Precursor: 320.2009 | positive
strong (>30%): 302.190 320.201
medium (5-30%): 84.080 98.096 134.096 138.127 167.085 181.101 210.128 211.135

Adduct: [M+H]+
Neutral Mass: 319.1936
Formula: C22H25NO
Smiles: OC(CC#CCN1CCCCC1)(c1ccccc1)c1ccccc1
Name: 1,1-diphenyl-5-piperidin-1-ylpent-3-yn-1-ol
Instrument: Orbitrap ID-X
Collision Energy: 20% (normalized)
